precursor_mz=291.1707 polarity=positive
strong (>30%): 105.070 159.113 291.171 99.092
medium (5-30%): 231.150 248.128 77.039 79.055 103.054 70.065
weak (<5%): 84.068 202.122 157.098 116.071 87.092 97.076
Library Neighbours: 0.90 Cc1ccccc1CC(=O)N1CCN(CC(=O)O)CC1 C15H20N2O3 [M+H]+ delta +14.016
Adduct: [M+H]+
Neutral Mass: 290.1630
Formula: C16H22N2O3
Precursor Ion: C16H23N2O3+
Neutral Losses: C2H4O2 (acetic acid) to 231.150
Groups: carboxylic acid, amide, tertiary amine, benzene ring, piperazine
Smiles: Cc1ccccc1CC(=O)N1CCN(CCC(=O)O)CC1
Instrument: Bruker timsTOF Pro 2
Collision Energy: stepped 20/40/60 eV
Ccs: 168.7
